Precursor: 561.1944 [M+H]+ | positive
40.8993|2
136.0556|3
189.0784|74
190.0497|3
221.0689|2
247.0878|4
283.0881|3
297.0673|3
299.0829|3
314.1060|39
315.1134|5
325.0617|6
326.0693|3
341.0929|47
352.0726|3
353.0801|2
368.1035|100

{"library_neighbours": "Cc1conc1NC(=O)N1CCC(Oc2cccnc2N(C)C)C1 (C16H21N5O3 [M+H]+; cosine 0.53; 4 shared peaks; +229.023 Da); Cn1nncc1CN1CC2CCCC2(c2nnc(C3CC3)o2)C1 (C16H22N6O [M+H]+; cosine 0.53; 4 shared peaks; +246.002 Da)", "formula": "C30H26F2N4O5", "class": "Benzenoids > Benzene and substituted derivatives > Anilides", "smiles": "CCOc1cn(-c2ccc(F)cc2C)nc1C(=O)Nc1ccc(Oc2ccnc3cc(OC)c(OC)cc23)c(F)c1", "instrument": "Orbitrap ID-X", "collision_energy": "NCE 60%"}
